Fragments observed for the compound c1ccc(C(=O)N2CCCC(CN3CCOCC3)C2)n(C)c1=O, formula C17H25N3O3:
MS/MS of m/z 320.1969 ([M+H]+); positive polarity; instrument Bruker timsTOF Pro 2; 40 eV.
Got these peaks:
(100.076,24) C5H10NO+; (102.092,4) C5H12NO+; (108.045,48) C6H6NO+; (110.061,3) C6H8NO+; (122.061,24) C7H8NO+; (136.040,25) C7H6NO2+; (149.071,3) C8H9N2O+; (165.067,7) C8H9N2O2+; (177.066,100) C9H9N2O2+; (219.113,2) C12H15N2O2+; (233.129,11) C13H17N2O2+; (320.198,23) C17H26N3O3+
Ion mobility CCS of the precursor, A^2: 175.8
